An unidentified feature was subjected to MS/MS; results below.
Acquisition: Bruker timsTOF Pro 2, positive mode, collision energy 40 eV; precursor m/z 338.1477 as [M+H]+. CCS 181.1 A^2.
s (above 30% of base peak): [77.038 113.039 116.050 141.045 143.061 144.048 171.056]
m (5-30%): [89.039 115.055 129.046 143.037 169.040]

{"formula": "C15H15N9O", "smiles": "CCCn1nnnc1Cn1nnc2c(cnn2-c2ccccc2)c1=O"}
